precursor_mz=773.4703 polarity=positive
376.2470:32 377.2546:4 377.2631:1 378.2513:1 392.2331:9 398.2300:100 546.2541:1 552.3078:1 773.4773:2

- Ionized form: [2M+Na]+
- Neutral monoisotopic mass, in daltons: 375.2410
- From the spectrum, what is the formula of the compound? C22H33NO4
- Write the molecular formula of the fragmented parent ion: C44H66N2NaO8+
- Which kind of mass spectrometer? Bruker timsTOF Pro 2
- Collision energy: 20 eV
- Collision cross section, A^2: 275.3
